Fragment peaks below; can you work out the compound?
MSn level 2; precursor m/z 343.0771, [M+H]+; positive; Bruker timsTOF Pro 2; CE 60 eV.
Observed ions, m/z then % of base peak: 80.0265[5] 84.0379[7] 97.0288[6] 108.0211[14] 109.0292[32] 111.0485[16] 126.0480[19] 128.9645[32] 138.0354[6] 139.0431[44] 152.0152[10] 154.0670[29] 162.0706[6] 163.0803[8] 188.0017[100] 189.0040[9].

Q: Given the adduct [M+H]+, what is the neutral mass? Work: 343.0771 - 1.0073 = 342.0698 Da.
Taking C14H15FN2O5S from the 111 candidates at 10 ppm (+3.7 ppm error, RDBE 8).
Peak-by-peak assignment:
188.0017 C6H6NO4S+, loss of C8H10FNO
154.0670 C8H9FNO+, loss of C6H7NO4S
138.0354 C7H5FNO+, loss of C7H11NO4S
128.9645 C4HO3S+, loss of C10H15FN2O2
126.0480 C7H7FO+, loss of C7H9N2O4S
108.0211 C6H4O2+, loss of C8H12FN2O3S
84.0379 C5H5F+, loss of C9H11N2O5S
Verdict: N-(3-fluoro-4-methoxyphenyl)-N,2-dimethyl-5-sulfamoylfuran-3-carboxamide, formula C14H15FN2O5S, SMILES c1(OC)ccc(N(C)C(=O)c2cc(S(N)(=O)=O)oc2C)cc1F.
